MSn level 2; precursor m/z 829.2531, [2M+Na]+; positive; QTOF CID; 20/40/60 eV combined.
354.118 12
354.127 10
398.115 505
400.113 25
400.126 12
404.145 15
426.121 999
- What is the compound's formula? C18H21N5O4S
- Predicted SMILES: C#CCCC1(CCNC(=O)c2cccc(S(=O)(=O)N3CCNC(=O)C3)c2)N=N1
